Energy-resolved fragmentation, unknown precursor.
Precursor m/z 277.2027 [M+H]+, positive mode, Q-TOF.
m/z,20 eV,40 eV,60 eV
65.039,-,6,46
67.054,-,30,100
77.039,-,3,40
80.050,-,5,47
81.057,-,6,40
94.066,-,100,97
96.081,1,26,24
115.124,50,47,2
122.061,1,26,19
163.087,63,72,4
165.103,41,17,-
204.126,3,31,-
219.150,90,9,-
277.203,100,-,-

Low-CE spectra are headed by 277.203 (C15H25N4O+); high-CE spectra are headed by 67.054 (C5H7+).
Question: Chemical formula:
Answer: C15H24N4O
Question: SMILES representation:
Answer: Cc1ncc(C(=O)N2CC(C)NC(C)C2)c(C(C)C)n1
